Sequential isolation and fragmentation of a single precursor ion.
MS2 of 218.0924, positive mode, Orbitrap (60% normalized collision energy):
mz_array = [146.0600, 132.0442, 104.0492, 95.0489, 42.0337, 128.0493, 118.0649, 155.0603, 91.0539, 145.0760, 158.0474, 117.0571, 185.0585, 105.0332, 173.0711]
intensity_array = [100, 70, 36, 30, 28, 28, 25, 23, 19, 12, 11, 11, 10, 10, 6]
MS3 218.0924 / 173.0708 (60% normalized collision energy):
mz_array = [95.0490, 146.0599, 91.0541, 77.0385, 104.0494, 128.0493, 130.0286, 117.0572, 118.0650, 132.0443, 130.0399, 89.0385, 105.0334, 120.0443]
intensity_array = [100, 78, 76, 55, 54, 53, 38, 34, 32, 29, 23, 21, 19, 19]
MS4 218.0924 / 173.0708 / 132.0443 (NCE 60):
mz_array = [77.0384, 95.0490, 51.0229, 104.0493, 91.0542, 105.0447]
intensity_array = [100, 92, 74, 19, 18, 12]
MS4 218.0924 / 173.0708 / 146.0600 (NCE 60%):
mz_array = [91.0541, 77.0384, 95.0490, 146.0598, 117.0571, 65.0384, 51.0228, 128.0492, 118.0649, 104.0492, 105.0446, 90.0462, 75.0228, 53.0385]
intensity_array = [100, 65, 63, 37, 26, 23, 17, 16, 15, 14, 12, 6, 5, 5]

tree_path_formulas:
C11H12N3O2+, minus CH3NO gives C10H9N2O+, minus C2H3N gives C8H6NO+
C11H12N3O2+, minus CH3NO gives C10H9N2O+, minus CHN gives C9H8NO+
adduct	[M+H]+
formula	C11H11N3O2
smiles	Cn1cc(Nc2ccccc2)c(C(=O)O)n1
